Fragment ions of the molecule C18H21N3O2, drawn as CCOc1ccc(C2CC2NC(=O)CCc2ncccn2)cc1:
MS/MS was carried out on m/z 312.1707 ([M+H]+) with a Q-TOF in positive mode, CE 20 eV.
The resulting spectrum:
above 30% of base peak: [135.0562 [C7H7N2O+]]
5-30%: [161.0968 [C11H13O+], 107.0614 [C6H7N2+]]
below 5%: [133.0656 [C9H9O+], 312.1714 [C18H22N3O2+]]
Collision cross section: 184.3
